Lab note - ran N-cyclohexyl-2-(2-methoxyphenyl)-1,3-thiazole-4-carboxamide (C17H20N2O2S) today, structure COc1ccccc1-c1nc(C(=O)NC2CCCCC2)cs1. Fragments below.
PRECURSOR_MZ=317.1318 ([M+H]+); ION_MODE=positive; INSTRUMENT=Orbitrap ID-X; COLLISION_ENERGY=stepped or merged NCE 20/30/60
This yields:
strong (>30%): 235.054 [C11H11N2O2S+] 236.038 317.132 [C17H21N2O2S+]
medium (5-30%): 55.054 [C4H7+] 91.054 [C7H7+] 119.049 137.006 146.060 163.021 175.009 [C9H5NOS+] 190.032 [C10H8NOS+] 217.043 [C11H9N2OS+]
